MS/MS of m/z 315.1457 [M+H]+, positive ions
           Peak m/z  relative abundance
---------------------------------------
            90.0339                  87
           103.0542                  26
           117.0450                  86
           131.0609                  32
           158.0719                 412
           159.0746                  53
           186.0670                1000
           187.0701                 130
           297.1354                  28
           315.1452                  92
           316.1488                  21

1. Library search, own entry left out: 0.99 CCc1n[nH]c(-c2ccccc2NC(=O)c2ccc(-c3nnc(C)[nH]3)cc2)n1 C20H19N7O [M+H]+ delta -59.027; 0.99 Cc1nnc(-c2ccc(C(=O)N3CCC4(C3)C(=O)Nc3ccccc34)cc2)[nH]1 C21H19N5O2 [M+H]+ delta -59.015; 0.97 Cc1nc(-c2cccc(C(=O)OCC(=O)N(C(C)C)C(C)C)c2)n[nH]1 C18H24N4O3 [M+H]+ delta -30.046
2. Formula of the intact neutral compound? C16H18N4O3
3. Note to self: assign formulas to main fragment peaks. 186.0670 C10H8N3O+, 158.0719 C9H8N3+, 90.0339 C6H4N+
4. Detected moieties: carboxylic acid; amide; benzene ring; piperidine
5. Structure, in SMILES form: Cc1nnc(-c2ccc(C(=O)N3CCCC(C(=O)O)C3)cc2)[nH]1
6. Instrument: Bruker timsTOF Pro 2
7. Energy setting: 20/40/60 eV combined
8. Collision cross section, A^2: 175.9
